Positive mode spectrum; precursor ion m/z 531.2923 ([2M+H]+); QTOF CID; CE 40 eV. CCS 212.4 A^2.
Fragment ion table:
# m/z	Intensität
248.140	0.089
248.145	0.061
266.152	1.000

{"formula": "C13H19N3O3", "precursor_ion": "C26H39N6O6+", "groups": "carboxylic acid; amide; piperidine; pyrazole", "smiles": "Cn1cc(CCC(=O)N2CCCC(C(=O)O)C2)cn1"}
